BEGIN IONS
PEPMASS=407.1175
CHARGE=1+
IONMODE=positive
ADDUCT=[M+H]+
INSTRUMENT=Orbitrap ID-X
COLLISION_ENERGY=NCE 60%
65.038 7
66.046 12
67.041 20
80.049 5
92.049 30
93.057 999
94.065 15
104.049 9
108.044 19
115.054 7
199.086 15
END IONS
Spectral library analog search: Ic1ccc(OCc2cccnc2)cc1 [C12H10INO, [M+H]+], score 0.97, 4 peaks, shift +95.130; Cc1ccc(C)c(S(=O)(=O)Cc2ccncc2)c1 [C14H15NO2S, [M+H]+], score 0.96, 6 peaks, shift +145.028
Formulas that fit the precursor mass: C15H17F3N4O6 (+0.5 ppm), C21H18N4O3S (+0.6 ppm), C18H22ClF3N2OS (+2.2 ppm), C9H18F4N10S2 (+2.2 ppm), C15H19N8O2PS (+3.2 ppm); 98 CHNOPSFCl formulas within 5 ppm
So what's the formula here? C21H18N4O3S
Product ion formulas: 93.057 C6H7N+
Report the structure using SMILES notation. O=S(=O)(Nc1ccc(OCc2ccncc2)cc1)c1cnn(-c2ccccc2)c1
Substance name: 1-phenyl-N-{4-[(pyridin-4-yl)methoxy]phenyl}-1H-pyrazole-4-sulfonamide
